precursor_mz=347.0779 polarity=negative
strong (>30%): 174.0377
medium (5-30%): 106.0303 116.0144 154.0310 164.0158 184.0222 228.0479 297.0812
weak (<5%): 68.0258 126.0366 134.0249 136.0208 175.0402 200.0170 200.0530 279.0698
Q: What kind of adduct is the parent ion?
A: [M-H]-
Q: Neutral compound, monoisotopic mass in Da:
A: 348.0846
Q: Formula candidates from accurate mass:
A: C13H12F4N4O3 (+1.8 ppm), C13H15F3N4O2S (-4.6 ppm), C12H18Cl2N6O2 (-4.7 ppm), C9H21ClN4O6S (-5.3 ppm); 111 CHNOPSFCl formulas within 10 ppm
Q: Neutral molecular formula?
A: C13H12F4N4O3
Q: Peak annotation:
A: 297.0812 C12H11F2N4O3-, 228.0479 C10H8F2NO3-, 200.0170 C8H4F2NO3-, 174.0377 C7H6F2NO2-, 164.0158 C8H3FNO2-, 154.0310 C7H5FNO2-, 136.0208 C7H3FNO-
Q: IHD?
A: 8
Q: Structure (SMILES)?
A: CC(C(=O)Nc1ccc(OC(F)F)cc1OC(F)F)n1cncn1
Q: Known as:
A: N-[2,4-bis(difluoromethoxy)phenyl]-2-(1H-1,2,4-triazol-1-yl)propanamide
Q: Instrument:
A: Bruker timsTOF Pro 2
Q: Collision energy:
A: 40 eV
Q: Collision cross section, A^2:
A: 170.2
